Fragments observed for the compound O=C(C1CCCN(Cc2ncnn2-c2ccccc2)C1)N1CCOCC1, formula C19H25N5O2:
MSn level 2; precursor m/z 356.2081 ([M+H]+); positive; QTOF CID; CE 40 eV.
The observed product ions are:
96.0814:2[C6H10N+] 98.0971:6[C6H12N+] 100.0764:7[C5H10NO+] 124.0765:3[C7H10NO+] 126.0921:7[C7H12NO+] 168.1027:12[C9H14NO2+] 211.1452:100[C11H19N2O2+]
